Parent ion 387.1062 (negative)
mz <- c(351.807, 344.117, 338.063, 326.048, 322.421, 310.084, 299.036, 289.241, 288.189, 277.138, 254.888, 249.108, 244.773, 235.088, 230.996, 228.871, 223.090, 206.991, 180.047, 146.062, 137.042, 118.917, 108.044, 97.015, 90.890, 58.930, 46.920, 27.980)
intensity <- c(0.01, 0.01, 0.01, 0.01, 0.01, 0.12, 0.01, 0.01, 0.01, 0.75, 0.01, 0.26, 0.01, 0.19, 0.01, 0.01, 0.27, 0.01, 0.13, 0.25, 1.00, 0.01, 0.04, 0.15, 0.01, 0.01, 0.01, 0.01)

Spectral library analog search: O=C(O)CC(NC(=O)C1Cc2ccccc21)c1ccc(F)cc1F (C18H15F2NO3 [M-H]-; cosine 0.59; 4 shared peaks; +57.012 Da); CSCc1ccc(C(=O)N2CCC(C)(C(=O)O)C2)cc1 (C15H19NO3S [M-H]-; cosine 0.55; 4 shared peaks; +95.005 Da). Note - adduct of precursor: [M+HCOO]-. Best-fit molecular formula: C15H22N2O3S2. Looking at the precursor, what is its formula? C16H23N2O5S2-. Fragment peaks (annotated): 277.138 C15H21N2OS-, 249.108 C13H17N2OS-, 223.090 C11H15N2OS-, 137.042 C8H9S-, 108.044 C6H6NO-. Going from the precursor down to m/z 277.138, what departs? CH2O4S. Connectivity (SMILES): Cc1ccc(C2CC2C(=O)NCCN2CCS(=O)(=O)CC2)s1. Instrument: Bruker timsTOF Pro 2. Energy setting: 40 eV. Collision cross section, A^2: 191.4.
